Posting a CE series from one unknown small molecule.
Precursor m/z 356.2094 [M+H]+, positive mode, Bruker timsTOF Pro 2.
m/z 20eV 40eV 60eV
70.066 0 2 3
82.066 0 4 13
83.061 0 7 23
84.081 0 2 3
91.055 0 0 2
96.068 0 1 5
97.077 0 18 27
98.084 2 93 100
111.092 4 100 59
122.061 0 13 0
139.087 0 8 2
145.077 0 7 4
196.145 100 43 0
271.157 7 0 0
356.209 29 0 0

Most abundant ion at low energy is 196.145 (C10H18N3O+); at high energy it is 98.084 (C5H10N2+).
What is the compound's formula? C19H25N5O2. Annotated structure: Cc1ccc(-c2noc(CN3CCN(CC(=O)NC4CC4)CC3)n2)cc1.
